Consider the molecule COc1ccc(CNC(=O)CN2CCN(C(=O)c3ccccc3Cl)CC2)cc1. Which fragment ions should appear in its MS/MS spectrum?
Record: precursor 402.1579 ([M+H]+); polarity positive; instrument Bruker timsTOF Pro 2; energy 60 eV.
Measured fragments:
peak_mz = [77.039, 78.046, 91.055, 106.042, 111.000, 121.066, 138.995];
height = [10.6, 7.2, 9.3, 2.1, 8.2, 100.0, 36.0];
Ion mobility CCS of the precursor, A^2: 207.4
